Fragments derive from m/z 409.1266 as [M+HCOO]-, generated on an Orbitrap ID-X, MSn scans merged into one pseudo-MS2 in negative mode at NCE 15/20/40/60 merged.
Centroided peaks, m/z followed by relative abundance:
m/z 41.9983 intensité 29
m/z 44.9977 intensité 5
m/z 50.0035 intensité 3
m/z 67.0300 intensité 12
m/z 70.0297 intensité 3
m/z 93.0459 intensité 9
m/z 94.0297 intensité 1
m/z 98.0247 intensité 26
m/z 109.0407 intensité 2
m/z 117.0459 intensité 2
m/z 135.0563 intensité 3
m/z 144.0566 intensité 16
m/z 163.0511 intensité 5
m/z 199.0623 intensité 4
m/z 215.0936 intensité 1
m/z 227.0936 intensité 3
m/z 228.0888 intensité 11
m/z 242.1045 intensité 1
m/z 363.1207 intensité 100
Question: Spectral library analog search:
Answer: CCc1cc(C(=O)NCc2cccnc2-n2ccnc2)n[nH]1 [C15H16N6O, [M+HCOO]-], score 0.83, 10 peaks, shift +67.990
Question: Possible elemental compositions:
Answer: C18H16N6O3 (0.0 ppm), C9H26FN6O2PS2 (+1.0 ppm), C11H22F2N2O9 (-2.6 ppm), C12H22Cl2N8O (-2.7 ppm), C14H25Cl2F3N2O (-3.3 ppm); 57 CHNOPSFCl formulas within 5 ppm
Question: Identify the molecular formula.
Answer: C18H16N6O3
Question: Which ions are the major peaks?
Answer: 363.1207 C18H15N6O3-, 144.0566 C8H6N3-, 41.9983 CNO-
Question: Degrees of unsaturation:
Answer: 14
Question: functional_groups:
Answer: amide; pyridine; furan; imidazole
Question: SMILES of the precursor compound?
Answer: O=C(CCc1nc(-c2ccco2)no1)NCc1ccnc(-n2ccnc2)c1
